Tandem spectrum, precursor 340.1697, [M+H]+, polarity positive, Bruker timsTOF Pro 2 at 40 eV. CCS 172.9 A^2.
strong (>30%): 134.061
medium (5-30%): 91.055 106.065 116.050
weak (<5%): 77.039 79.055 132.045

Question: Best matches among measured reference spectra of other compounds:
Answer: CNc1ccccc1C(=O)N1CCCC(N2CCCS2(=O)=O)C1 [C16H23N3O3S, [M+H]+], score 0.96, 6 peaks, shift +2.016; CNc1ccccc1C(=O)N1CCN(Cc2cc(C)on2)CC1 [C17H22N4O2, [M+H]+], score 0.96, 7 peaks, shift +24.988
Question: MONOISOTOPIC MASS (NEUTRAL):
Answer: 339.1617
Question: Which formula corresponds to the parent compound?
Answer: C16H25N3O3S
Question: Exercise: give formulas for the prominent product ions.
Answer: 134.061 C8H8NO+, 116.050 C8H6N+, 106.065 C7H8N+, 91.055 C7H7+, 77.039 C6H5+
Question: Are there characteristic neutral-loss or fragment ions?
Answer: 77.039 = phenyl
Question: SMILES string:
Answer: CCCS(=O)(=O)NC1CCN(C(=O)c2ccccc2NC)CC1
